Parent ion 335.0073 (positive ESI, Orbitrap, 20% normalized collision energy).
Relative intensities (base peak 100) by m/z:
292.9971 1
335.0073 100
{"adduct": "[M+H]+", "neutral_mass": "334.0001", "precursor_ion": "C15H12ClN2OS2+", "formula": "C15H11ClN2OS2", "rdbe": "11", "smiles": "CC(=O)CSc1ncnc2scc(-c3ccc(Cl)cc3)c12"}
